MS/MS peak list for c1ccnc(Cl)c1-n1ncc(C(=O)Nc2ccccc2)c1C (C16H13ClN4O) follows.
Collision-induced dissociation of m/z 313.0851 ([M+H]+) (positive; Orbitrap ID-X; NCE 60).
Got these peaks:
112.0391:0.06,131.0602:0.07,153.0213:0.22,156.0554:0.09 C9H6N3+,157.0633:0.05 C9H7N3+,165.0213:0.04,184.0505:0.08 C10H6N3O+,220.0272:1.00 C10H7ClN3O+
